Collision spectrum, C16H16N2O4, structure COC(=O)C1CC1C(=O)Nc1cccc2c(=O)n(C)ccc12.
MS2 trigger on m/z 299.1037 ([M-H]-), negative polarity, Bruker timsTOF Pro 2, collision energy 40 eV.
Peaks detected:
67.018 37 C4H3O-
99.044 24 C5H7O2-
125.025 46 C6H5O3-
158.048 999 C9H6N2O-
173.072 832 C10H9N2O-
182.048 28
197.071 93 C12H9N2O-
199.050 26 C11H7N2O2-
208.064 35
237.031 39
